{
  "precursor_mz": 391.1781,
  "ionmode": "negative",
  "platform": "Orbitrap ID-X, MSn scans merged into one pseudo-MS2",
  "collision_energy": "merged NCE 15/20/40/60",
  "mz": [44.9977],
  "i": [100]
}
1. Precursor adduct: [M+HCOO]-
2. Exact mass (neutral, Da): 346.1805
3. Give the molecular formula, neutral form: C18H23FN4O2
4. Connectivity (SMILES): CC1CN(C(=O)NCCc2cn(C)c3cc(F)ccc23)CC(=O)N1C
